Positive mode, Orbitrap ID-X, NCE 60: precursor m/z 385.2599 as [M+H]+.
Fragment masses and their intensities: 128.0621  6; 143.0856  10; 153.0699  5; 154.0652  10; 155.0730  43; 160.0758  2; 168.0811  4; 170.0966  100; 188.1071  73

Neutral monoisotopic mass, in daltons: 384.2525
PRECURSOR_FORMULA: C22H33N4O2+
Can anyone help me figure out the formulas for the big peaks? 188.1071 C12H14NO+; 170.0966 C12H12N+; 155.0730 C11H9N+
Calculated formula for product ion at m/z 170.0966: C12H12N+
Assign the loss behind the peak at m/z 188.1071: C10H19N3O
So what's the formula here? C22H32N4O2
From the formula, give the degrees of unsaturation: 9
Functional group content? amide, lactam, tertiary amine, aniline nitrogen, benzene ring, piperidine, pyrrolidine
Identify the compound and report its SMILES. Cc1ccc(N2CCCC2)c(C(=O)NC2CCN(C3CCN(C)C3=O)CC2)c1
